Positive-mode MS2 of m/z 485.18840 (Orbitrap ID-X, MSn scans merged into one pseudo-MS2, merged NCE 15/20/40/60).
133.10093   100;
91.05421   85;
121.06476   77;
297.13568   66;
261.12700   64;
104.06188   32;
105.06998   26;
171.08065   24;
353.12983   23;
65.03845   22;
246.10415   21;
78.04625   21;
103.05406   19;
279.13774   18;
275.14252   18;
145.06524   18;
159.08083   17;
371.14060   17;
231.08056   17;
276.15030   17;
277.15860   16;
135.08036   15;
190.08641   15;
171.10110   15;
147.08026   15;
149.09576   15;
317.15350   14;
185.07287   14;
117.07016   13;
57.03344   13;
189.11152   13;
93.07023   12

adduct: [M+H]+
formula: C25H31ClF2O5
fragments: 133.10093 C10H13+, 121.06476 C8H9O+, 105.06998 C8H9+, 104.06188 C8H8+, 103.05406 C8H7+, 91.05421 C7H7+, 78.04625 C6H6+, 65.03845 C5H5+
smiles: CCC(=O)OC1(C(=O)CCl)C(C)CC2C3CC(F)C4=CC(=O)C=CC4(C)C3(F)C(O)CC21C
name: Halobetasol propionate
